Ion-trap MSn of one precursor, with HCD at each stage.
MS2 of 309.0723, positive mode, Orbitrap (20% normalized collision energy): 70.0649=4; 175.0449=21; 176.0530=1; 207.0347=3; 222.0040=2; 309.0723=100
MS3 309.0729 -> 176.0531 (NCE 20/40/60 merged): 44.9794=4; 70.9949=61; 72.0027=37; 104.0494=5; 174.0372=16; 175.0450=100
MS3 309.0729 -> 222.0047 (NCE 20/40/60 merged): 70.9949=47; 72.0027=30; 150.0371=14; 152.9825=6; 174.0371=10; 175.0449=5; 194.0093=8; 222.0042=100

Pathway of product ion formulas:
C14H17N2O2S2+ -(C4H7NO2S)-> C10H10NS+
C14H17N2O2S2+ -(C4H9NO)-> C10H8NOS2+
Which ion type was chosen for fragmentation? [M+H]+
Elemental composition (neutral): C14H16N2O2S2
Which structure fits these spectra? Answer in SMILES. Cc1csc(-c2ccc(S(=O)(=O)NC3(C)CC3)cc2)n1
